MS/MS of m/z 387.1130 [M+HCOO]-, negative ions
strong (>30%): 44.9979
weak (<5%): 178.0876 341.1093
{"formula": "C17H18N4O2S", "smiles": "n1nn(-c2ccsc2)cc1CNC(=O)c1ccc(OC(C)C)cc1", "instrument": "Orbitrap ID-X", "collision_energy": "NCE 20%"}
